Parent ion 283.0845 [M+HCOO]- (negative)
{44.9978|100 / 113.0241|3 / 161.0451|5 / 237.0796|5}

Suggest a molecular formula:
C9H18O5S
Fragment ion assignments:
237.0796 C9H17O5S-, 161.0451 C6H9O5-
Hallmark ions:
113.0241 = hexuronic-acid or hexose ring fragment
Which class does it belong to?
Organooxygen compounds / Carbohydrates and carbohydrate conjugates
SMILES:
C(O)C1OC(SC(C)C)C(O)C(O)C1O
Known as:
IPTG
Instrument:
Orbitrap ID-X
Which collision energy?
20% (normalized)
